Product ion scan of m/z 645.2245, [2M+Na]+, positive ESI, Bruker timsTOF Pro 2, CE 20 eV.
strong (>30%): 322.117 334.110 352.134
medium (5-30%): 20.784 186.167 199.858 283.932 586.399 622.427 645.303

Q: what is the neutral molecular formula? C15H21NO4S.
